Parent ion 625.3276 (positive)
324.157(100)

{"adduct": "[2M+Na]+", "neutral_mass": "301.1678", "formula": "C18H23NO3", "fragments": "324.157 C18H23NNaO3+", "instrument": "Bruker timsTOF Pro 2", "collision_energy": "20 eV"}
